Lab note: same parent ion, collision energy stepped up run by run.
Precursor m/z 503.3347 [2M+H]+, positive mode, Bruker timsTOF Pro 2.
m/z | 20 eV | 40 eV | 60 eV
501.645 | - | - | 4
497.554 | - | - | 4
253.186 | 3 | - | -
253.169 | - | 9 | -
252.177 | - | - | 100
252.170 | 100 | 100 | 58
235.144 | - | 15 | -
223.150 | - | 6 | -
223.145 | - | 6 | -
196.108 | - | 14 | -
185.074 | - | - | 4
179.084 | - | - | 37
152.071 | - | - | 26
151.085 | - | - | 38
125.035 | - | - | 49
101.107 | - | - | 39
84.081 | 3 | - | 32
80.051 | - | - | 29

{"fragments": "252.170 C13H22N3O2+; 235.144 C13H19N2O2+; 196.108 C9H14N3O2+; 152.071 C8H10NO2+; 151.085 C8H11N2O+; 125.035 C5H5N2O2+; 101.107 C5H13N2+; 84.081 C5H10N+", "formula": "C13H21N3O2", "smiles": "c1(C(C)CC)cc(C(=O)N2CCC(CN)C2)on1", "name": "1-{1-[3-(butan-2-yl)-1,2-oxazole-5-carbonyl]pyrrolidin-3-yl}methanamine"}
